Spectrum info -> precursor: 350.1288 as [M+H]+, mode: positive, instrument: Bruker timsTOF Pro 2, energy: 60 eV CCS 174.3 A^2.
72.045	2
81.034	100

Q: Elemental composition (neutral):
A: C15H19N5O3S
Q: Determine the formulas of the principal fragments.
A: 81.034 C5H5O+
Q: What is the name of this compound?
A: 1-[3-({5-cyclopropyl-4-[(furan-2-yl)methyl]-4H-1,2,4-triazol-3-yl}sulfanyl)propanoyl]-3-methylurea
Q: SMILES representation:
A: CNC(=O)NC(=O)CCSc1nnc(C2CC2)n1Cc1ccco1
